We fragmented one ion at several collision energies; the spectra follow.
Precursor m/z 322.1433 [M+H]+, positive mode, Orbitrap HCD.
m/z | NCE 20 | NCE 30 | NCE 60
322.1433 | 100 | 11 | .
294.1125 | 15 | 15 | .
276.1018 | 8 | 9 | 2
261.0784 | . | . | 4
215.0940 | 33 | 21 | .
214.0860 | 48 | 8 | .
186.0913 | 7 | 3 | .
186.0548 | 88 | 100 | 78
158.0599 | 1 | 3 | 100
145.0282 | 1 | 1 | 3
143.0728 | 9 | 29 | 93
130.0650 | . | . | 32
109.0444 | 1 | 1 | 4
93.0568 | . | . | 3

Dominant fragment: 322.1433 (C20H20NO3+) at low energy, 158.0599 (C10H8NO+) at high energy.
FORMULA	C20H19NO3
SMILES	CCOC(=O)c1cc2ccccc2nc1COc1ccccc1C
